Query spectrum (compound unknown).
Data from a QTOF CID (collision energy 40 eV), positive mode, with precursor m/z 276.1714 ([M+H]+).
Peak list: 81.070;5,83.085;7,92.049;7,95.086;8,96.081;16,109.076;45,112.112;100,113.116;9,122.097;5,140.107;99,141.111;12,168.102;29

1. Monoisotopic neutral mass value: 275.1634
2. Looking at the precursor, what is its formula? C15H22N3O2+
3. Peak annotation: 168.102 C9H14NO2+; 140.107 C8H14NO+; 112.112 C7H14N+; 109.076 C6H9N2+; 96.081 C6H10N+
4. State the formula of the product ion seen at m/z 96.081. C6H10N+
5. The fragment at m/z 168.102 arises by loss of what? C6H8N2
6. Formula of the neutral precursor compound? C15H21N3O2
7. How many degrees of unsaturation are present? 7
8. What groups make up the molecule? amide, lactam, pyridine
9. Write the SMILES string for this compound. Cc1cccc(NC(=O)CN2CCCCCCC2=O)n1
